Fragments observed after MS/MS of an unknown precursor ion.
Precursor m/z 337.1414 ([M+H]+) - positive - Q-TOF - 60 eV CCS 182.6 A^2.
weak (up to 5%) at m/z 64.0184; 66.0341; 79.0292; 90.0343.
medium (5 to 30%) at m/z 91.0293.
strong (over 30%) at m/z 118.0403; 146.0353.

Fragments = 146.0353 C7H4N3O+, 118.0403 C6H4N3+
Formula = C17H16N6O2
Rdbe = 13
Smiles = COCCn1ncc2ccc(NC(=O)c3cnn4cccnc34)cc21
